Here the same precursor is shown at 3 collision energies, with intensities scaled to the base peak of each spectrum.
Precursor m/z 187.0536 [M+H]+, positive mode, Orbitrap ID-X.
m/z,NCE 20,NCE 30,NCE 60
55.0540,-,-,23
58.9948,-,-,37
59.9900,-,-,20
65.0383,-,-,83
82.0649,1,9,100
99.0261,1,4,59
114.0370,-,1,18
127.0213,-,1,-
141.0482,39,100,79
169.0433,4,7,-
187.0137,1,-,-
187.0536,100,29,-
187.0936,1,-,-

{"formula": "C7H10N2O2S", "name": "2-amino-5-isopropylthiazole-4-carboxylic acid", "smiles": "n1c(N)sc(C(C)C)c1C(=O)O"}
